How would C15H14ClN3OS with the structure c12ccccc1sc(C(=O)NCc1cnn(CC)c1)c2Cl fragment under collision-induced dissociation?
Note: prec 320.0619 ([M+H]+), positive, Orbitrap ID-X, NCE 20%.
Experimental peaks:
- (97.076,33.5) C5H9N2+
- (109.076,82.5) C6H9N2+
- (194.967,6.2) C9H4ClOS+
- (320.062,100.0) C15H15ClN3OS+
